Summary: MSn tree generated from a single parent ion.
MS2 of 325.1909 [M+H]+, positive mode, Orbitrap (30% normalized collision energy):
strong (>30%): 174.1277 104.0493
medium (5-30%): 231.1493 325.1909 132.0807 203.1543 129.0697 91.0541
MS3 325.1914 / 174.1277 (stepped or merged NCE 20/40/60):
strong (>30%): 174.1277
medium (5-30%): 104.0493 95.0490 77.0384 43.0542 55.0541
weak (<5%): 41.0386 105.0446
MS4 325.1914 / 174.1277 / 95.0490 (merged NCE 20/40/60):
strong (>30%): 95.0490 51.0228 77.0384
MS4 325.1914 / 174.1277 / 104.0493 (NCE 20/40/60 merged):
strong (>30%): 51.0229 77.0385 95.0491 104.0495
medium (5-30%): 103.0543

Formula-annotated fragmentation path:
C20H25N2O2+, minus C8H9NO2 gives C12H16N+, minus C5H10 gives C7H6N+
{"formula": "C20H24N2O2", "smiles": "CCCCCC(=NNC(=O)COc1ccccc1)c1ccccc1", "name": "2-PHENOXY-N'-[(1Z)-1-PHENYLHEXYLIDENE]ACETOHYDRAZIDE"}
